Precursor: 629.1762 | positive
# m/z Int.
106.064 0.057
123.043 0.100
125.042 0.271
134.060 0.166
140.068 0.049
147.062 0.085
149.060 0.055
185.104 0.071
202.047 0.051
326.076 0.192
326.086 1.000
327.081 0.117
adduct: [2M+Na]+
neutral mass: 303.0929
formula: C16H17NO3S
fragments: 202.047 C9H9NNaO3+, 149.060 C9H9O2+, 134.060 C8H8NO+, 125.042 C7H9S+, 123.043 C7H7O2+, 106.064 C7H8N+
smiles: Cc1ccc(C(C)NC(=O)c2ccc3c(c2)OCCO3)s1
instrument: Bruker timsTOF Pro 2
collision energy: 60 eV
ccs: 242.8
